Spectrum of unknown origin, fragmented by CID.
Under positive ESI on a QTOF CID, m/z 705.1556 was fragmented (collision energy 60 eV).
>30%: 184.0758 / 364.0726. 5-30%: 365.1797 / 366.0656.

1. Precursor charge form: [2M+Na]+
2. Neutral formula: C17H15N3O3S
3. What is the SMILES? C=CCn1cc(C(=O)NCc2nc(C(=O)O)cs2)c2ccccc21
4. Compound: 2-({[1-(prop-2-en-1-yl)-1H-indol-3-yl]formamido}methyl)-1,3-thiazole-4-carboxylic acid
